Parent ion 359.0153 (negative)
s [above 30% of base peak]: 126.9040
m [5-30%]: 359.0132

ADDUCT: [M-H]-
FORMULA: C14H17IO3
GROUPS: ester, phenol, methoxy, benzene ring
SMILES: COC(=O)C(C)C(c1ccc(I)c(O)c1)C1CC1
INSTRUMENT: Orbitrap ID-X
COLLISION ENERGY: stepped or merged NCE 20/30/60
